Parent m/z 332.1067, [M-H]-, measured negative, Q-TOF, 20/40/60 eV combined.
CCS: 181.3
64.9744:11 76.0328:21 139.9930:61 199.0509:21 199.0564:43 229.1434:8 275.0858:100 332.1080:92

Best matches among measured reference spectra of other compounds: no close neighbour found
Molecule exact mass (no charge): 333.1147
Formula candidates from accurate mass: C19H15F4N (-0.3 ppm), C10H22Cl2FN5O2 (+1.6 ppm), C16H19N3O3S (-2.2 ppm), C10H24ClN3O5S (+4.4 ppm), C13H17F6NO2 (-7.1 ppm); 69 CHNOPSFCl formulas within 10 ppm
Formula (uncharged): C16H19N3O3S
Fragment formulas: 275.0858 C14H15N2O2S-; 76.0328 C6H4-
SMILES: CNC(=O)c1ccc(S(=O)(=O)N2CCn3cccc3C2C)cc1
Known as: N-methyl-4-({1-methyl-1H,2H,3H,4H-pyrrolo[1,2-a]pyrazin-2-yl}sulfonyl)benzamide
